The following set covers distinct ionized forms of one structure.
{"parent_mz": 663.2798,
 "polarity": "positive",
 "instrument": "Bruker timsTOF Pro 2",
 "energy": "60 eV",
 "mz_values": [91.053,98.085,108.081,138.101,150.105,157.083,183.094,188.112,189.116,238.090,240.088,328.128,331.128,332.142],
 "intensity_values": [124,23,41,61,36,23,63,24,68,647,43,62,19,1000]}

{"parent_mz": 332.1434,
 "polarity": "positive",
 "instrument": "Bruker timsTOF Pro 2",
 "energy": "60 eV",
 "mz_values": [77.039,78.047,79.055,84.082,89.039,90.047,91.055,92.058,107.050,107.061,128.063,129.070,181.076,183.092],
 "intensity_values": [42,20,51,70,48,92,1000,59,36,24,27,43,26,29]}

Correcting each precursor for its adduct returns 331.1363 from 663.2798 as [2M+H]+; 331.1361 from 332.1434 as [M+H]+.
formula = C17H21N3O2S
fragments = from the [M+H]+ precursor, 91.055 C7H7+; 90.047 C7H6+; 89.039 C7H5+; 84.082 C5H10N+; 79.055 C6H7+
smiles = c1ccc(S(=O)(=O)N2CCCCC2)cc1CNc1ccccn1
